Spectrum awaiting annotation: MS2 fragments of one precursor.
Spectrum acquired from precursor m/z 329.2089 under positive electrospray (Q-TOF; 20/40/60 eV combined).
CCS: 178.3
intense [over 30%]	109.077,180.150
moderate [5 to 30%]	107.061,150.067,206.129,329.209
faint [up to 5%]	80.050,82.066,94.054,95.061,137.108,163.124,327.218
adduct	[M+H]+
neutral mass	328.2012
precursor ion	C17H25N6O+
fragments	180.150 C10H18N3+, 150.067 C7H8N3O+, 109.077 C6H9N2+
formula	C17H24N6O
rdbe	9
groups	urea; pyrazole
name	1,7,7-trimethyl-N-[2-(pyrazin-2-yl)ethyl]-1H,4H,5H,6H,7H,8H-pyrazolo[4,3-c]azepine-5-carboxamide
smiles	Cn1ncc2c1CC(C)(C)CN(C(=O)NCCc1cnccn1)C2
